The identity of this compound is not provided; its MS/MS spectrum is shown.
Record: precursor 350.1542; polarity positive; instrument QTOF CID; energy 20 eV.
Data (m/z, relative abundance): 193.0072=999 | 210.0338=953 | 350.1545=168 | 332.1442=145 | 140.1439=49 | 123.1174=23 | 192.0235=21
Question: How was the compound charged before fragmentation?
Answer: [M+H]+
Question: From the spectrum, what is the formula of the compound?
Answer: C17H23N3O3S
Question: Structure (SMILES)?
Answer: Cc1cn2c(=O)c(C(=O)NC(C)(CO)C3CCCCC3)cnc2s1
